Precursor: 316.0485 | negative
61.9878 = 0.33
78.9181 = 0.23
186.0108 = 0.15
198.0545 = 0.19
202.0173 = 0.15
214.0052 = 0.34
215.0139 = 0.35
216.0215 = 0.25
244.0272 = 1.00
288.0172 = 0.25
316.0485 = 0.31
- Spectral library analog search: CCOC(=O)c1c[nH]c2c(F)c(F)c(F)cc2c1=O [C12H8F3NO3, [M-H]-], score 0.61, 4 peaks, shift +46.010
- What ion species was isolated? [M-H]-
- what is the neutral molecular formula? C15H12ClN3O3
- Major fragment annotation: 288.0172 C13H7ClN3O3-, 244.0272 C12H7ClN3O-
- Best-matching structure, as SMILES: CCOC(=O)c1cnc2cc(-c3ccccc3Cl)[nH]n2c1=O
- Which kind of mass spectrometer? Orbitrap ID-X
- Which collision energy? NCE 45
